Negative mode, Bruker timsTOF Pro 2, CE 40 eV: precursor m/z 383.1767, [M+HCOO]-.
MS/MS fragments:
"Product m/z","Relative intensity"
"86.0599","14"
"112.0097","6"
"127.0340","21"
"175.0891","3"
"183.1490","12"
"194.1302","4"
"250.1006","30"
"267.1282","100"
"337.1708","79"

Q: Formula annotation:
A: C16H26N4O2S
Q: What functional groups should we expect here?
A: amide, aniline nitrogen, piperidine
Q: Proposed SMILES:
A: C(=O)(CCC)NCC1CCCN(C(=O)c2c(C)nsc2NC)C1
